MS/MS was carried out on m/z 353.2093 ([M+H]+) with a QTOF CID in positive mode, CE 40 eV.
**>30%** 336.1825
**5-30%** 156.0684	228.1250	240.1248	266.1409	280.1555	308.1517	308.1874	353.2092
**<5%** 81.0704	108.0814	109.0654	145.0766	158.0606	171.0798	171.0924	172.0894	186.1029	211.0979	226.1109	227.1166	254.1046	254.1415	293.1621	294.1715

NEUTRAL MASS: 352.2012
FORMULA: C19H24N6O
GROUPS: amide; benzene ring; indole; piperidine
SMILES: Cn1c(-c2cn(C)c3ccccc23)nnc1N1CCCC(CC(N)=O)C1
